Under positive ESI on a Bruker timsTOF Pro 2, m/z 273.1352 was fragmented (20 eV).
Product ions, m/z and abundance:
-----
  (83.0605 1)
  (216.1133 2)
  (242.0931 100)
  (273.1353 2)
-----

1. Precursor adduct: [M+H]+
2. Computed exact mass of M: 272.1273
3. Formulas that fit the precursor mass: C14H16N4O2 (+2.2 ppm), C12H21N2O3P (-3.9 ppm), C14H24OS2 (+3.9 ppm); 19 CHNOPSFCl formulas within 10 ppm
4. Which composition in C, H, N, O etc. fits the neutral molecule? C14H16N4O2
5. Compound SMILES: n1(C)nccc1C(=O)Nc1cc(C(=O)NC)ccc1C
